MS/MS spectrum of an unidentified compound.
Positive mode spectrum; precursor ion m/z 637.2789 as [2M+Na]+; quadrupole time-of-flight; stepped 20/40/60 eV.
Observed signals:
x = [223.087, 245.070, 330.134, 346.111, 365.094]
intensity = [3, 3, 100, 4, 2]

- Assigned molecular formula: C14H18FN5O2
- Record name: 2-ethoxy-N-{3-fluoro-4-[1-(propan-2-yl)-1H-1,2,3,4-tetrazol-5-yl]phenyl}acetamide
- Putative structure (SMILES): CCOCC(=O)Nc1ccc(-c2nnnn2C(C)C)c(F)c1
